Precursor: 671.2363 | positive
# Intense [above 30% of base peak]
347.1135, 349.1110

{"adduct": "[2M+Na]+", "formula": "C16H21ClN2O3", "instrument": "Bruker timsTOF Pro 2", "collision_energy": "20 eV", "ccs": "243.9"}
